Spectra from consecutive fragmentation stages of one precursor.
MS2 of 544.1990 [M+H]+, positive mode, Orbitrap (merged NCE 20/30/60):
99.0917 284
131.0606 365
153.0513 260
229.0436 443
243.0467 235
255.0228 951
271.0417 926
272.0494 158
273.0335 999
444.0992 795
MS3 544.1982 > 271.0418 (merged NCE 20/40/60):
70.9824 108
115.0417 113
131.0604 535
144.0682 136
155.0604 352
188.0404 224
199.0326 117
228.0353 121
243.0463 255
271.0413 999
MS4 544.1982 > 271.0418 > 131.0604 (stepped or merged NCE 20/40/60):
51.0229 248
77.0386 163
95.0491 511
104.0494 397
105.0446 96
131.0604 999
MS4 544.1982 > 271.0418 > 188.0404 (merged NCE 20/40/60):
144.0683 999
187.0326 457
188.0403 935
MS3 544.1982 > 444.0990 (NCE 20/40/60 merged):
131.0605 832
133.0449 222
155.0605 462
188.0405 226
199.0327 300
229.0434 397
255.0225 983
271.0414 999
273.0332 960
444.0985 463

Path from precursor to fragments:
C27H29F3N5O2S+ -(C5H12N2)-> C22H17F3N3O2S+
formula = C27H28F3N5O2S
smiles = CC(Oc1cc(-n2cnc3ccc(CN4CCN(C)CC4)cc32)sc1C(N)=O)c1ccccc1C(F)(F)F
